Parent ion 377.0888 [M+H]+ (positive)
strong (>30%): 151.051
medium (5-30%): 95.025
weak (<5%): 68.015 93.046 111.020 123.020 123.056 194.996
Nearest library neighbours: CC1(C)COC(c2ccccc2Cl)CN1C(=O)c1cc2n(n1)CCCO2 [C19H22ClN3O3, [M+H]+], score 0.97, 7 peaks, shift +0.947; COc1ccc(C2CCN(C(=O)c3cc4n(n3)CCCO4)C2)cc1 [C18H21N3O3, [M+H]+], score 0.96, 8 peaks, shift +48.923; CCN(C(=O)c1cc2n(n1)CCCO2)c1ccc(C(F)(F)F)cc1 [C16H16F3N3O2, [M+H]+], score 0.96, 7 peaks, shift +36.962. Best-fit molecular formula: C17H14F2N4O2S. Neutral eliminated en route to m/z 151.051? C10H8F2N2S. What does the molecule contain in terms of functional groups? amide; benzene ring; pyrazole; thiazole; aryl fluoride. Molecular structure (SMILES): Cc1cc(-c2csc(NC(=O)c3cc4n(n3)CCCO4)n2)c(F)cc1F. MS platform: Bruker timsTOF Pro 2. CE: 60 eV. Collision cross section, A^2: 187.6.
